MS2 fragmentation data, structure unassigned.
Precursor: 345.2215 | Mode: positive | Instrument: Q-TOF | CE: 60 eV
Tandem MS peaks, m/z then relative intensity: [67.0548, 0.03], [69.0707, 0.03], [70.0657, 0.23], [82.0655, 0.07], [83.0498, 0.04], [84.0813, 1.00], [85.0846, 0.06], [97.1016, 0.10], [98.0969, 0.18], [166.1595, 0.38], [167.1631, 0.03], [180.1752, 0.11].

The [M+H]+ assignment implies a neutral mass of 345.2215 - 1.0073 = 344.2142 Da.
25 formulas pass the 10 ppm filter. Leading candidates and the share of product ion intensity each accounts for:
C17H32N2O3S +2.5 ppm, 96%
C18H25FN6 +5.1 ppm, 96%
C14H28N6O4 -8.7 ppm, 96%
Both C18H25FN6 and C17H32N2O3S rationalize the MS/MS pattern to the same extent, and the correct formula is C17H32N2O3S (+2.5 ppm, RDBE 3).
Fragment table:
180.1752 C12H22N+, loss of C5H11NO3S
166.1595 C11H20N+, loss of C6H13NO3S
98.0969 C6H12N+, loss of C11H21NO3S
84.0813 C5H10N+, loss of C12H23NO3S
70.0657 C4H8N+, loss of C13H25NO3S; pyrrolinium (proline/pyrrolidine immonium)
Possible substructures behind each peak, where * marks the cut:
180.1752 *CC1CCCN1CC1CCCCC1
166.1595 *C1CCCN1CC1CCCCC1
98.0969 *CC1CCCN1C*
70.0657 *C1CCCN1*
The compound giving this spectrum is N-{[1-(cyclohexylmethyl)pyrrolidin-2-yl]methyl}-1-(oxolan-3-yl)methanesulfonamide, C17H32N2O3S, SMILES C1CC(CS(=O)(=O)NCC2CCCN2CC2CCCCC2)CO1.
